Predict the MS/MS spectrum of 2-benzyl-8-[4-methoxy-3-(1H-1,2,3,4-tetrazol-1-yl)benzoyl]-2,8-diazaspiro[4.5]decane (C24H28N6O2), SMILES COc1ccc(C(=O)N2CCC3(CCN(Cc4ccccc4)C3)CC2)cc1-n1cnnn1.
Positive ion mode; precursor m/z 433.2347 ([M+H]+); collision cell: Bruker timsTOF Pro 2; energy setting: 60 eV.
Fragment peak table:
90.0348	4
91.0555	100
92.0506	21
117.0452	3
118.0295	2
119.0613	6
120.0453	22
132.0327	6
147.0563	41
160.0280	5
175.0508	78
